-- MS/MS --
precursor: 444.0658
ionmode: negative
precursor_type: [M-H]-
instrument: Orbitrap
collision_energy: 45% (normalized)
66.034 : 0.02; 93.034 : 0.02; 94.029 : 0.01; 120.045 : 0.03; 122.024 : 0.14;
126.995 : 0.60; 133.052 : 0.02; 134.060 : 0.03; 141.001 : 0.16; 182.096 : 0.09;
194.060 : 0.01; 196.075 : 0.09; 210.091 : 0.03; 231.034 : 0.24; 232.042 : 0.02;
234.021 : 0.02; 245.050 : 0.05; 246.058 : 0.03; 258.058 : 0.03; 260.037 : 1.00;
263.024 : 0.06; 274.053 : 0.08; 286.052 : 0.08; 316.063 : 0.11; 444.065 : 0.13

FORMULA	C22H20ClNO5S
SMILES	O=S(=O)(Nc1cccc(C2OCC(COc3ccc(Cl)cc3)O2)c1)c1ccccc1
NAME	N-(3-{4-[(4-chlorophenoxy)methyl]-1,3-dioxolan-2-yl}phenyl)benzenesulfonamide
